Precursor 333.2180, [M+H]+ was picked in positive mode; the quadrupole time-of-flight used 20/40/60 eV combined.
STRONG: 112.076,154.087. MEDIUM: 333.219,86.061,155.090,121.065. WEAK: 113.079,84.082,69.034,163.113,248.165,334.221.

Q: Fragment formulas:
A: 154.087 C8H12NO2+; 121.065 C8H9O+; 112.076 C6H10NO+; 86.061 C4H8NO+; 84.082 C5H10N+
Q: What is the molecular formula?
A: C19H28N2O3
Q: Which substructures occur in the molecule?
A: amide; lactam; benzene ring
Q: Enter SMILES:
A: N(CCc1ccc(OC(C)C)cc1)C(=O)CC(C)N1CCCC1=O
